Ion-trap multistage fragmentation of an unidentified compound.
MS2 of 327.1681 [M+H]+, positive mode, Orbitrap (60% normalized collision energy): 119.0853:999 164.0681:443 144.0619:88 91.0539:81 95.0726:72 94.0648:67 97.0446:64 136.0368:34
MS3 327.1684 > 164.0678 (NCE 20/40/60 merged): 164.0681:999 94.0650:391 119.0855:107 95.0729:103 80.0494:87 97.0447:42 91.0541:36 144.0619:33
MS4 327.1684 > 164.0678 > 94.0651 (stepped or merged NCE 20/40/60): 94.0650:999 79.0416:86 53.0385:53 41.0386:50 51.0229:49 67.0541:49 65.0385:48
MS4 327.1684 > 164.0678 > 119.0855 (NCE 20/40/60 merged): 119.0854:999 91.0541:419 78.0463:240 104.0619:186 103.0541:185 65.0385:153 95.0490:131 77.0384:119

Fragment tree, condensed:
C17H22F3N2O+ -(C10H13NO)-> C7H9F3N+ -(CHF3)-> C6H8N+
FORMULA: C17H21F3N2O
SMILES: FC(F)(F)C12CNCC1(CNC(=O)Cc1cccc(CC)c1)C2
